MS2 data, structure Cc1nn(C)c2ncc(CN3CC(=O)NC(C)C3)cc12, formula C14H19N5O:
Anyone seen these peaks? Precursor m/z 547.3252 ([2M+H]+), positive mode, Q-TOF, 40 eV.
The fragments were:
above 30% of base peak: [160.0898	162.1036	274.1698]
5-30%: [160.0774]
below 5%: [99.0928	128.0912]
Ion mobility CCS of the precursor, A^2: 223.3
